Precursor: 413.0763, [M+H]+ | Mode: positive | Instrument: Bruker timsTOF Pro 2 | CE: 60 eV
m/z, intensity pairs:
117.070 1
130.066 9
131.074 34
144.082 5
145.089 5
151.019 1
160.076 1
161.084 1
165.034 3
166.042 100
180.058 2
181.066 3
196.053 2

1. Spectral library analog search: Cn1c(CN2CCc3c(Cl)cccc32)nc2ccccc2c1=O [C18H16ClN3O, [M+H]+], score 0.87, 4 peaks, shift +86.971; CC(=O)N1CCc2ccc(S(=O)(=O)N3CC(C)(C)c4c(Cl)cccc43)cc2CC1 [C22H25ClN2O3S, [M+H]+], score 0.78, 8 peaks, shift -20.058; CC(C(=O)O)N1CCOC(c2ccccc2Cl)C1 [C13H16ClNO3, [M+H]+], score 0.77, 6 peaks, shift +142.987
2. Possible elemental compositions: C18H21ClN2O3S2 (+2.0 ppm), C18H21ClF4S2 (-4.6 ppm), C11H9F5N8O4 (+5.7 ppm); 275 CHNOPSFCl formulas within 10 ppm
3. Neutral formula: C18H21ClN2O3S2
4. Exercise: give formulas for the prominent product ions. 166.042 C9H9ClN+; 145.089 C10H11N+; 144.082 C10H10N+; 131.074 C9H9N+; 130.066 C9H8N+
5. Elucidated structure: C1N(S(=O)(=O)c2ccc(CCNC(C)=O)s2)c2cccc(Cl)c2C1(C)C
